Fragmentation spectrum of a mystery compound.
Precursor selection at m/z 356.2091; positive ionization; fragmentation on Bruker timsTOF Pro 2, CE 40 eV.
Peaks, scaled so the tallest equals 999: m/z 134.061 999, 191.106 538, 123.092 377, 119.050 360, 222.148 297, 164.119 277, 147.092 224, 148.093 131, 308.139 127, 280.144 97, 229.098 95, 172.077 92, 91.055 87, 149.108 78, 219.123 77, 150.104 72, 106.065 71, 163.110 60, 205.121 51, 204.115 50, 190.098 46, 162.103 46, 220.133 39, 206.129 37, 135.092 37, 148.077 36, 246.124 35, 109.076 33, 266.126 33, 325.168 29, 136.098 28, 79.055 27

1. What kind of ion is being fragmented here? [M+H]+
2. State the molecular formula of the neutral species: C19H25N5O2
3. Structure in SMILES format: Cc1nn(C)c(C)c1C1C(NCc2cccc(C(N)=O)c2)CC(=O)N1C
